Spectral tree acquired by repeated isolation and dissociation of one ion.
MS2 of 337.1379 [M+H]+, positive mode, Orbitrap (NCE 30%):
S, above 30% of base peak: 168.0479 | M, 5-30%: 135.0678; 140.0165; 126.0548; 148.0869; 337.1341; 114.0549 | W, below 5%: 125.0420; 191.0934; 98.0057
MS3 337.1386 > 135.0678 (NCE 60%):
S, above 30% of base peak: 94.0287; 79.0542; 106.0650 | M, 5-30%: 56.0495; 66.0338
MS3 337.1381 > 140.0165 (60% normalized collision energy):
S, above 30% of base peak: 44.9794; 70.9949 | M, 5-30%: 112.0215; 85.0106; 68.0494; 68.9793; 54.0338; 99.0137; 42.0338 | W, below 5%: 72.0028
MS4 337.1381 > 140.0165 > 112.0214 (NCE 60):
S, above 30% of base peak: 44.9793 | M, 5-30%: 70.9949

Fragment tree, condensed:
C17H22FN2O2S+ -(C9H13FNOS)-> C8H9NO+
C17H22FN2O2S+ -(C11H16FNO)-> C6H6NOS+ -(CO)-> C5H6NS+
formula: C17H21FN2O2S
smiles: CC(O)(CNCc1cnc(C2CCCO2)s1)c1ccc(F)cc1
